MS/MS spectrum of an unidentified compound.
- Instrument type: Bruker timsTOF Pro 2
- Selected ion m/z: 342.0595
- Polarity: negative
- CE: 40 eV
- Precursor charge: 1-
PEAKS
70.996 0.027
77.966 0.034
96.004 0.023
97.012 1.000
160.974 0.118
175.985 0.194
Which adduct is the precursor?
[M-H]-
Best-fit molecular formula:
C13H17N3O4S2
Can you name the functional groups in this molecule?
carboxylic acid, sulfonamide, thiophene, pyrazole
Give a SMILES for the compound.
c1csc(S(=O)(=O)NC(C(=O)O)c2c(C)nn(C)c2C)c1C
Identity:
2-(3-methylthiophene-2-sulfonamido)-2-(1,3,5-trimethyl-1H-pyrazol-4-yl)acetic acid
